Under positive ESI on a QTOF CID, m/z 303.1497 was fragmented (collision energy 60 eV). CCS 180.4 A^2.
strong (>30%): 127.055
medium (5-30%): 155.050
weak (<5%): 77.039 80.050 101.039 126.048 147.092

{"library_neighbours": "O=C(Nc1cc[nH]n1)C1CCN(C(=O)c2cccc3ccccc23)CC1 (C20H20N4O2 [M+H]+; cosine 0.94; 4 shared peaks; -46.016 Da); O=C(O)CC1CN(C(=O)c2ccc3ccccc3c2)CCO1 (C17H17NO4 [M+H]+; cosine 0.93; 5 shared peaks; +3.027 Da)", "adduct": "[M+H]+", "neutral_mass": "302.1419", "formula": "C20H18N2O", "fragments": "155.050 C11H7O+, 127.055 C10H7+", "groups": "amide, benzene ring, pyridine, pyrrolidine", "smiles": "O=C(c1ccc2ccccc2c1)N1CCCC1c1cccnc1", "name": "3-[1-(naphthalene-2-carbonyl)pyrrolidin-2-yl]pyridine"}
